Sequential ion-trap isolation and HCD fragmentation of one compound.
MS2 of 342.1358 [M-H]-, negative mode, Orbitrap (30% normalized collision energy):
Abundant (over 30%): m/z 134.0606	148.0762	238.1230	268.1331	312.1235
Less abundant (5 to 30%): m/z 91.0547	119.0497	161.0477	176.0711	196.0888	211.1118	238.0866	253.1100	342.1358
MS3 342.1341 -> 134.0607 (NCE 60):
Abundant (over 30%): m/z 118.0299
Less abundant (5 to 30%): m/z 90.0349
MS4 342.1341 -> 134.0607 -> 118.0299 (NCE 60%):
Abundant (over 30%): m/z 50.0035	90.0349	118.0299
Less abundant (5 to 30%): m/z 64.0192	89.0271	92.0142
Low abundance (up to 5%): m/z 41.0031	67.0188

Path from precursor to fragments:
C19H20NO5- -(C11H12O4)-> C8H8NO- -(CH4)-> C7H4NO-
What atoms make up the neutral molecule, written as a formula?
C19H21NO5
Output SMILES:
COc1ccc(C(CO)N(C)C(=O)c2cc(C(=O)O)ccc2C)cc1
